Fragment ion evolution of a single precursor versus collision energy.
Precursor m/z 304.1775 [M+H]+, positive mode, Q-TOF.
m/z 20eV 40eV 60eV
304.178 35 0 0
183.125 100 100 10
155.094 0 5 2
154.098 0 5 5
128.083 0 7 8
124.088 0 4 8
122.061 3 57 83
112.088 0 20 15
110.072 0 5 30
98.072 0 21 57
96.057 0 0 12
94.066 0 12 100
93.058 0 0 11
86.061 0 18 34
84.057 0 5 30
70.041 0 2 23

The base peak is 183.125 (C8H15N4O+) when the collision energy is low and 94.066 (C6H8N+) when it is high.
Q: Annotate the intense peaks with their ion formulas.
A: 183.125 C8H15N4O+; 122.061 C7H8NO+; 112.088 C5H10N3+; 110.072 C5H8N3+; 98.072 C4H8N3+; 96.057 C4H6N3+; 94.066 C6H8N+; 93.058 C6H7N+
Q: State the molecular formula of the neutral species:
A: C15H21N5O2
Q: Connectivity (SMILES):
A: CCn1cnnc1C1CN(Cc2nc(C)ccc2O)CCO1
